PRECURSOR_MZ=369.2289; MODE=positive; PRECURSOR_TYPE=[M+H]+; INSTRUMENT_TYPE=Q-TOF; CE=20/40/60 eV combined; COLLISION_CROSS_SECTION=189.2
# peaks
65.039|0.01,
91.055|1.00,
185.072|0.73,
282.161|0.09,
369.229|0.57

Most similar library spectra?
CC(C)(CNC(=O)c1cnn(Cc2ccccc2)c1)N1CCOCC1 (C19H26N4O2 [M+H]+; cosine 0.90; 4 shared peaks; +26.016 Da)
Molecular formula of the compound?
C21H28N4O2
Elemental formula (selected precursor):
C21H29N4O2+
Fragmentation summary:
282.161 C17H20N3O+; 185.072 C11H9N2O+; 91.055 C7H7+
Give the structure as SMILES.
O=C(c1cnn(Cc2ccccc2)c1)N1CCC(CN2CCOCC2)CC1
